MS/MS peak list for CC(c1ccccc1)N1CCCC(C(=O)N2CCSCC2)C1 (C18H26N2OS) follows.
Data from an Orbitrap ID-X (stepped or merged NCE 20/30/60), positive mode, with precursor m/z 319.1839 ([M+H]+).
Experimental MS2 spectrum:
Product m/z = 84.0804 104.0525 105.0696 112.0754 135.0803 191.0854 215.1213 319.1836
rel_int = 43 17 94 17 14 13 83 100
assignment = [C5H10N+] [C4H10NS+] [C8H9+] [C6H10NO+] [C9H11O+] - [C10H19N2OS+] [C18H27N2OS+]
